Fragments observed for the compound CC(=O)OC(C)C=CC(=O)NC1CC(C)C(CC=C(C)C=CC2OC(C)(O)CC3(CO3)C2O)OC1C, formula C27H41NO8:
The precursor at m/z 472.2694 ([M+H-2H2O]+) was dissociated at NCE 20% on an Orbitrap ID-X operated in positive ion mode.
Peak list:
98.0596,42% "C5H8NO+"; 110.0961,21% "C7H12N+"; 128.1065,27% "C7H14NO+"; 154.0858,44% "C8H12NO2+"; 268.1541,19% "C14H22NO4+"; 297.1851,20% "C20H25O2+"; 394.2380,22% "C25H32NO3+"; 412.2483,100% "C25H34NO4+"
